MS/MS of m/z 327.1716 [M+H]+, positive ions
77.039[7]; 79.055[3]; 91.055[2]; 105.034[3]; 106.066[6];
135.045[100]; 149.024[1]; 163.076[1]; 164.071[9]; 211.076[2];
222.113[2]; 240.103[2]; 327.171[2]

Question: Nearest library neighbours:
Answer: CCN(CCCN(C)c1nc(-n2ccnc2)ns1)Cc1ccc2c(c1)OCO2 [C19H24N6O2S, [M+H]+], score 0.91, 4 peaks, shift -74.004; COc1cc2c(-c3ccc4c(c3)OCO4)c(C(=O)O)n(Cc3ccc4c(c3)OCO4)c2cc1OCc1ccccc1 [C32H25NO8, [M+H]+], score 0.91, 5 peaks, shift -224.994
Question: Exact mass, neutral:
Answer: 326.1630
Question: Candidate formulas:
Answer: C19H22N2O3 (+3.9 ppm), C15H26F3O2P (+6.4 ppm), C16H26N2O3S (-6.4 ppm); 39 CHNOPSFCl formulas within 10 ppm
Question: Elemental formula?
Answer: C19H22N2O3
Question: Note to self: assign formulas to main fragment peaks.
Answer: 164.071 C9H10NO2+; 135.045 C8H7O2+; 106.066 C7H8N+; 105.034 C7H5O+; 79.055 C6H7+; 77.039 C6H5+
Question: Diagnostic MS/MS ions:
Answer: 135.045 = methylenedioxybenzyl or methoxybenzoyl, 77.039 = phenyl
Question: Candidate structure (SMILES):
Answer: NC(c1ccccc1)C(C)C(=O)N(C)Cc1ccc2c(c1)OCO2
Question: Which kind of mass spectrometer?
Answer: Bruker timsTOF Pro 2
Question: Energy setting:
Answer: stepped 20/40/60 eV
Question: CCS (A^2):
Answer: 175.6
